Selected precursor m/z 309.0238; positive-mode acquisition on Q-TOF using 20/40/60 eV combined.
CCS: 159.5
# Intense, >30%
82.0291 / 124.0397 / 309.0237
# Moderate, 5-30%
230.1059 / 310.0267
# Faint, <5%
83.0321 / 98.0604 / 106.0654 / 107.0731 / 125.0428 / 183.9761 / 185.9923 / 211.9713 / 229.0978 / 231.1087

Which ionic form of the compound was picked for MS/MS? [M+H]+
Monoisotopic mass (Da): 308.0160
Elemental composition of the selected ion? C13H14BrN2O2+
List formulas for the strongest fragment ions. 230.1059 C13H14N2O2+; 124.0397 C6H6NO2+; 82.0291 C4H4NO+
Neutral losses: Br (a bromine radical) to 230.1059
Candidate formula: C13H13BrN2O2
Count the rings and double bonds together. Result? 8
Deduced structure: Cc1ccc(NC(=O)c2c(C)noc2C)c(Br)c1
